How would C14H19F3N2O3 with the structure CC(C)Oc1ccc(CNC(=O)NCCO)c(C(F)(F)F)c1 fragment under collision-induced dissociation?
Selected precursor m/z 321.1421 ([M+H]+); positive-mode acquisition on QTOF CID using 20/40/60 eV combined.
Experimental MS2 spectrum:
175.0370 100 C8H6F3O+
125.0400 12
127.0354 10 C7H5F2+
152.0512 8
301.1356 5 C14H19F2N2O3+
217.0844 4 C11H12F3O+
194.0990 4
132.0450 3
171.0918 2 C11H11N2+
321.1423 2 C14H20F3N2O3+
Collision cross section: 173.8
